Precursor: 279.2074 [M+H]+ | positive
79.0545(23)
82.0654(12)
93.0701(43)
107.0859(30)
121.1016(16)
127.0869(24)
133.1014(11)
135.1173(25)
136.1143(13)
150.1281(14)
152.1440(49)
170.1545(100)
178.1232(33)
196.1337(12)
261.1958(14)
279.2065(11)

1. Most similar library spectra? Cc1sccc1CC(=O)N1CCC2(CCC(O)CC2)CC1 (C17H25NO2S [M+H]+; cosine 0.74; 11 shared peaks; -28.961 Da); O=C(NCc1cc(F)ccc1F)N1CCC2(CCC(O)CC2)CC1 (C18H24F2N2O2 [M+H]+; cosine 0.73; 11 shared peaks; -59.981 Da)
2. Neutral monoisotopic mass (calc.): 278.1994
3. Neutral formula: C16H26N2O2
4. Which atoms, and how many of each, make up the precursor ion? C16H27N2O2+
5. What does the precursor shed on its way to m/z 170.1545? C6H7NO
6. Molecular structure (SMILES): CC(C)(C#N)CC(=O)N1CCC2(CCC(O)CC2)CC1
7. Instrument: Bruker timsTOF Pro 2
8. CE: 40 eV
9. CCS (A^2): 171.6
